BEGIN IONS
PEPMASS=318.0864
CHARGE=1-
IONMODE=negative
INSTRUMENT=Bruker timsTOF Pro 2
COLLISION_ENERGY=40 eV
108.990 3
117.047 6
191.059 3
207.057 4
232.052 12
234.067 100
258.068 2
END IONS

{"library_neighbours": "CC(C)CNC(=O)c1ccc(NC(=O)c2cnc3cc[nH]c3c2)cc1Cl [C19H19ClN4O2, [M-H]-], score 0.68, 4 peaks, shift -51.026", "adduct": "[M-H]-", "formula": "C16H12F3N3O", "smiles": "O=C(CC(F)(F)F)Nc1ccc(-n2ncc3ccccc32)cc1"}
